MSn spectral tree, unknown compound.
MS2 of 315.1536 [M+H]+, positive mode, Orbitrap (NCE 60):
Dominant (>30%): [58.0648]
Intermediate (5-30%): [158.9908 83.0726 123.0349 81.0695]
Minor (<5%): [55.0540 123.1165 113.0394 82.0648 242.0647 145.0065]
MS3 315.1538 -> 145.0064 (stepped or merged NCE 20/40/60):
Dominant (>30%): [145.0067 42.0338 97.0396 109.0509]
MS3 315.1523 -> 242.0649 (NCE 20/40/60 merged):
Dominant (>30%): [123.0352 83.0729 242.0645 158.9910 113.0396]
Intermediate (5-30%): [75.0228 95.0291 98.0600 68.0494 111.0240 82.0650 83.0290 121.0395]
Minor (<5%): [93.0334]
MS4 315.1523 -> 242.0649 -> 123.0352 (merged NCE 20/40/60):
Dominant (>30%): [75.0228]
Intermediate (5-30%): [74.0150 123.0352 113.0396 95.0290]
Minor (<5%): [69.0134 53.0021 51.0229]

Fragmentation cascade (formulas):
C15H24FN2O2S+ -(C4H11N)-> C11H13FNO2S+ -(C8H4F)-> C3H9NO2S+
formula: C15H23FN2O2S
smiles: N(C1CC(C)(C)NC(C)(C)C1)S(=O)(=O)c1ccccc1F
